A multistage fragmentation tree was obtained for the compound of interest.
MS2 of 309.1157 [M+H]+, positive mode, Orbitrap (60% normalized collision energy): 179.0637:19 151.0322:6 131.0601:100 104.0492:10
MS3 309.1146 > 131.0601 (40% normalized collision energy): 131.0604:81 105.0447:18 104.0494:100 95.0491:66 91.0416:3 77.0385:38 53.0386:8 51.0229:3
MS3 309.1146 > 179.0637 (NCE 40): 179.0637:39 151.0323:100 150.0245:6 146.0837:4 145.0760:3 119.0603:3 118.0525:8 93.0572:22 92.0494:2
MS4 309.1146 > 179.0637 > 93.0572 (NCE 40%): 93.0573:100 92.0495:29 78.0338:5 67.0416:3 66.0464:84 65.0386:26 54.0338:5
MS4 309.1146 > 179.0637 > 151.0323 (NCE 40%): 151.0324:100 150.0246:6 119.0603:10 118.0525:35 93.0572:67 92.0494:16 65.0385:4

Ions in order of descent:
C17H17N4S+ -(C9H10N2S)-> C8H7N2+
C17H17N4S+ -(C8H6N2)-> C9H11N2S+ -(C2H4)-> C7H7N2S+
formula	C17H16N4S
smiles	CCn1c(SCc2nc3ccccc3[nH]2)nc2ccccc21
